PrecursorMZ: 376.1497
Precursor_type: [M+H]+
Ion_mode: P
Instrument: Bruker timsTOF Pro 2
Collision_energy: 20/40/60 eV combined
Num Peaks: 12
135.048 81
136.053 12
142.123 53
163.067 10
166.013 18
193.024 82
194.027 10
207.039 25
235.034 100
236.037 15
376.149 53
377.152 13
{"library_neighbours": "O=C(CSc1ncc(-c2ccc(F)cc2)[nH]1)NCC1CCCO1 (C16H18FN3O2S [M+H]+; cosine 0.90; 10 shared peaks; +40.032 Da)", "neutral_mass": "375.1417", "formula": "C19H22FN3O2S", "name": "2-{[5-(4-fluorophenyl)-1H-imidazol-2-yl]sulfanyl}-1-(octahydro-2H-1,4-benzoxazin-4-yl)ethan-1-one", "smiles": "O=C(CSc1ncc(-c2ccc(F)cc2)[nH]1)N1CCOC2CCCCC21"}
